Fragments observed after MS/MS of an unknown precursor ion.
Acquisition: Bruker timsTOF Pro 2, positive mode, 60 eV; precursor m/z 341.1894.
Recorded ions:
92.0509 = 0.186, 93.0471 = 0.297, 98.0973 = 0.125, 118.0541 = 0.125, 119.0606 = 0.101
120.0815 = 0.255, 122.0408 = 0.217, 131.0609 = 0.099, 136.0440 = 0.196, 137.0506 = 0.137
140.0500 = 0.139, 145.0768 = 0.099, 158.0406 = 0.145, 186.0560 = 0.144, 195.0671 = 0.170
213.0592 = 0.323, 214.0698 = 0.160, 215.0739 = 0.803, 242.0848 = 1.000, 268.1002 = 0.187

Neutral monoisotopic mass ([M+H]+): 341.1894 - 1.0073 = 340.1821 Da
Candidates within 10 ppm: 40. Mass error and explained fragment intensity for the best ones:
C17H28N2O3S +0.2 ppm, 81%
C18H21FN6 +2.8 ppm, 88%
C11H29N6O2PS +3.2 ppm, 76%
C10H25FN8O2S +4.7 ppm, 72%
C17H25FN2O4 +6.7 ppm, 81%
Most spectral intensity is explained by C18H21FN6; it sits at +2.8 ppm with RDBE 11.
Fragments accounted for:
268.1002 C14H11FN5+, loss of C4H11N
242.0848 C12H9FN5+, loss of C6H13N
215.0739 C11H8FN4+, loss of C7H14N2
213.0592 C11H6FN4+, loss of C7H16N2
195.0671 C11H7N4+, loss of C7H15FN2
98.0973 C6H12N+, loss of C12H10FN5
92.0509 C6H6N+, loss of C12H16FN5
Proposed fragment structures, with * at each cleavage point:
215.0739 *c1ccc2nnc(-c3ccccc3F)n2n1
213.0592 *c1ccc2nnc(-c3ccccc3F)n2n1
195.0671 *c1ccc2nnc(-c3ccccc3*)n2n1
The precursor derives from 1-[3-(2-fluorophenyl)-[1,2,4]triazolo[4,3-b]pyridazin-6-yl]-N,N-dimethylpiperidin-3-amine (C18H21FN6), SMILES CN(C)C1CCCN(c2ccc3nnc(-c4ccccc4F)n3n2)C1.
